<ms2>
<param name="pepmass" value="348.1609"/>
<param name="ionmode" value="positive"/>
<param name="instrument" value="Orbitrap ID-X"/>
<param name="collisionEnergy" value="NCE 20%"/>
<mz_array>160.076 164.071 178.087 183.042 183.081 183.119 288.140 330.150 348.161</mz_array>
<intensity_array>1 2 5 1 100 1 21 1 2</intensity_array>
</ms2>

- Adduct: [M+H]+
- What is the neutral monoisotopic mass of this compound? 347.1521
- Precursor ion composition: C22H22NO3+
- For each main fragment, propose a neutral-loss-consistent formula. 288.140 C20H18NO+, 183.081 C13H11O+, 178.087 C10H12NO2+
- Which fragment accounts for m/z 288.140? C20H18NO+
- Which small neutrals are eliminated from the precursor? C2H4O2 (acetic acid) to 288.140
- Give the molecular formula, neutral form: C22H21NO3
- Calc. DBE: 13
- To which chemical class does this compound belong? Phenylmethylamines
- Groups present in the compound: carboxylic acid; aniline nitrogen; benzene ring
- Structure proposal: c1ccc(Oc2ccccc2)cc1CNc1ccc(CCC(=O)O)cc1
